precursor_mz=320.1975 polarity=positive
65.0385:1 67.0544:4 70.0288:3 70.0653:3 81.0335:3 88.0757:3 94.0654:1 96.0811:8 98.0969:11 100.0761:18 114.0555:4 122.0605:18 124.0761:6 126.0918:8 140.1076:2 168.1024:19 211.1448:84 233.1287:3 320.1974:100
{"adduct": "[M+H]+", "formula": "C17H25N3O3", "diagnostic_ions": "100.0761 = methylene-morpholinium", "groups": "amide, tertiary amine, piperidine, morpholine", "smiles": "O=C(C1CCCN(Cc2ncc(C3CC3)o2)C1)N1CCOCC1", "instrument": "Bruker timsTOF Pro 2", "collision_energy": "20/40/60 eV combined", "ccs": "180.7"}
